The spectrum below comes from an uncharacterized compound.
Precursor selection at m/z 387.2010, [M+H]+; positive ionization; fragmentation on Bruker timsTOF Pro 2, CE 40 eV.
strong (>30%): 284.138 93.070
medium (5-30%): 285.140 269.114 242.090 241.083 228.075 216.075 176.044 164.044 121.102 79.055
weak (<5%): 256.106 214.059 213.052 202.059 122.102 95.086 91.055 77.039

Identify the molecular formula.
C18H25F3N4O2
SMILES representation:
COCCC(=O)NC1C2CCCN(c3nccc(C(F)(F)F)n3)C2C1(C)C
Identified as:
N-{8,8-dimethyl-2-[4-(trifluoromethyl)pyrimidin-2-yl]-2-azabicyclo[4.2.0]octan-7-yl}-3-methoxypropanamide
